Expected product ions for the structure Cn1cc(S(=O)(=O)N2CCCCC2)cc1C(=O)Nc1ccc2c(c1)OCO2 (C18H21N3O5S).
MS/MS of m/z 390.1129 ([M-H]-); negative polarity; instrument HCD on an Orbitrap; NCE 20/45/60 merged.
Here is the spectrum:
# m/z (Th),rel. int.,label
390.1121,1000,C18H20N3O5S-
227.0853,776,C10H15N2O2S-
141.9966,290,C5H4NO2S-
148.0434,251,C5H10NO2S-
134.0243,194,C7H4NO2-
63.9621,191,O2S-
144.0121,152,C5H6NO2S-
143.0043,146,C5H5NO2S-
64.9699,115,HO2S-
132.0086,57,C7H2NO2-
361.1100,50,C17H19N3O4S-
94.0295,35,C5H4NO-
213.0673,30,C12H9N2O2-
271.0755,26,
362.1173,25,C17H20N3O4S-
81.0216,25,
